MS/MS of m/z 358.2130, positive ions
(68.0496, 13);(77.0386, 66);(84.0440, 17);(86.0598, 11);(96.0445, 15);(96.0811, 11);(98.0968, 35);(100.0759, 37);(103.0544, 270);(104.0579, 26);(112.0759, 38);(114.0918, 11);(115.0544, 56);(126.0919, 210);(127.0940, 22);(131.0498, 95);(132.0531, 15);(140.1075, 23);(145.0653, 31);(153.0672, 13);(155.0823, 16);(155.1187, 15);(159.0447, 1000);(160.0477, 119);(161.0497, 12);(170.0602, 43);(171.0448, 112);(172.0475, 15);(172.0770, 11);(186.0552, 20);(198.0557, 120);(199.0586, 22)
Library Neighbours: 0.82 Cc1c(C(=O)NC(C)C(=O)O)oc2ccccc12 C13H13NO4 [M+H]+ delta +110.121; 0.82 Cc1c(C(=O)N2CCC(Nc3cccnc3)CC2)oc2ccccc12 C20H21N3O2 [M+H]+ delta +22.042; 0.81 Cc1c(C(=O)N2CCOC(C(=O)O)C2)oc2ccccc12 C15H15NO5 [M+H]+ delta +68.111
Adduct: [M+H]+
Candidate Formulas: C20H27N3O3 (+1.3 ppm), C12H31N5O5S (+3.2 ppm), C18H32NO4P (-3.3 ppm), C14H29F2N3O5 (-5.1 ppm), C15H33F2N3S2 (-7.5 ppm); 40 CHNOPSFCl formulas within 10 ppm
Formula: C20H27N3O3
Smiles: CN(C)Cc1c(C(=O)N2CCC(N3CCOCC3)C2)oc2ccccc12
Instrument: Bruker timsTOF Pro 2
Collision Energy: 60 eV
Ccs: 192.3
